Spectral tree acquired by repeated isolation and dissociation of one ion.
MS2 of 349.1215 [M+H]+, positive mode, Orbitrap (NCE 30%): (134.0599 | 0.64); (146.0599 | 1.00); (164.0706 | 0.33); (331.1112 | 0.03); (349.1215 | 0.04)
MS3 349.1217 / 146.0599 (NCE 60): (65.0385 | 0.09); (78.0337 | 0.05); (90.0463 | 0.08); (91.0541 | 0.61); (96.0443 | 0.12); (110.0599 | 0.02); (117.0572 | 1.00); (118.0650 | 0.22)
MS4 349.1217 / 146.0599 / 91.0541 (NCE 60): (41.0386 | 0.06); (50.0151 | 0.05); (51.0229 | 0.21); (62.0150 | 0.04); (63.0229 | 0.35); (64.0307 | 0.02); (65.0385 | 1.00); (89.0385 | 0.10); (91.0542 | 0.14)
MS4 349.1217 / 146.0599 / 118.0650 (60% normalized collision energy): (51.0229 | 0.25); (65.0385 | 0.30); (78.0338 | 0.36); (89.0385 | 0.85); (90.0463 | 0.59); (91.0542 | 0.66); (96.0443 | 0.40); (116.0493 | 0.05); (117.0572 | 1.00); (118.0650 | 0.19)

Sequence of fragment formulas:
C17H21N2O4S+, minus C8H13NO3S gives C9H8NO+, minus C2HNO gives C7H7+
C17H21N2O4S+, minus C8H13NO3S gives C9H8NO+, minus CO gives C8H8N+
FORMULA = C17H20N2O4S
SMILES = Cc1ccc(C)c(S(=O)(=O)NCC(Cc2ccccn2)C(=O)O)c1
